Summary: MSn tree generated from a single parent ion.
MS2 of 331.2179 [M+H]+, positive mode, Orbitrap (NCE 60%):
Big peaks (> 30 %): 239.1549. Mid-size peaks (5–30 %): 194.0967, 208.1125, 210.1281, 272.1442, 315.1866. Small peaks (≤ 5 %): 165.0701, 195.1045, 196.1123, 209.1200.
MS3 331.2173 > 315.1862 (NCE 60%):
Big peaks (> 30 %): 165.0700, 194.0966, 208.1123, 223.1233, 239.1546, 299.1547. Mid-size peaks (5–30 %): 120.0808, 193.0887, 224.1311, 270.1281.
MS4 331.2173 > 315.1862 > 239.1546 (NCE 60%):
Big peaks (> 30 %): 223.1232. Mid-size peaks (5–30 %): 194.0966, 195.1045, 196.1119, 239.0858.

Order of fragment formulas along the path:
C23H27N2+ -(CH4)-> C22H23N2+ -(C6H4)-> C16H19N2+
Formula: C23H26N2
Name: Leucomalachite green
Smiles: CN(C)c1ccc(C(c2ccccc2)c2ccc(N(C)C)cc2)cc1
